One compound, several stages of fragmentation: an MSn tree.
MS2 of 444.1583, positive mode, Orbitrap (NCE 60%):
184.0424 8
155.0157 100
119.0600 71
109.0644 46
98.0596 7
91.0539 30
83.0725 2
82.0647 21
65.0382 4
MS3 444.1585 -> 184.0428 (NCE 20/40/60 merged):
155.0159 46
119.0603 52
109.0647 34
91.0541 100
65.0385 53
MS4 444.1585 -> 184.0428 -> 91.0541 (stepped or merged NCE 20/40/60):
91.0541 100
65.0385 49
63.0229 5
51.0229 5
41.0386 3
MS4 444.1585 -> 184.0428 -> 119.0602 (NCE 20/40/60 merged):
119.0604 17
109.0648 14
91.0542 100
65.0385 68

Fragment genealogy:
C22H26N3O5S+ -(C14H16N2O3)-> C8H10NO2S+ -(CH3NO2S)-> C7H7+
Precursor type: [M+H]+
Give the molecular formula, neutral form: C22H25N3O5S
Which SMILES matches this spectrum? COc1cccc(-c2noc(C3CCN(S(=O)(=O)c4ccc(C)cc4)CC3)n2)c1OC
